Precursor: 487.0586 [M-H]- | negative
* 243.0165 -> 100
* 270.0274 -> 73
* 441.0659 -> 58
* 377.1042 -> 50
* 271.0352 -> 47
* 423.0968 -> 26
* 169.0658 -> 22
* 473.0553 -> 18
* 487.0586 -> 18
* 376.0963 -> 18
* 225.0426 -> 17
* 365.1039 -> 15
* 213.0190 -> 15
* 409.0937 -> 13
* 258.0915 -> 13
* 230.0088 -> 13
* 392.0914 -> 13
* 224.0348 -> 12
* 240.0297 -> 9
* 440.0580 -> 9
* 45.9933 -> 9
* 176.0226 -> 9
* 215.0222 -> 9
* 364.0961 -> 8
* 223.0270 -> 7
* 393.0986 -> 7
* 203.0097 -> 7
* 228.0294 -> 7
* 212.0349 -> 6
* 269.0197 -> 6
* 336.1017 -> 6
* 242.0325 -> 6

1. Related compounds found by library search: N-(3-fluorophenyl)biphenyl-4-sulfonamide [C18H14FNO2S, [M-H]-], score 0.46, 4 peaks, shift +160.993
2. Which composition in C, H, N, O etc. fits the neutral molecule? C25H16N2O7S
3. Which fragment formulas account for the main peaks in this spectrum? 441.0659 C25H15NO5S-; 271.0352 C13H7N2O5-; 270.0274 C13H6N2O5-
4. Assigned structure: O=c1c2cc([N+](=O)[O-])ccc2oc2cc(NS(=O)(=O)c3ccc(-c4ccccc4)cc3)cc(O)c12
5. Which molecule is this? PGAM1-IN-2
6. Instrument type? Orbitrap ID-X
7. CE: NCE 60%
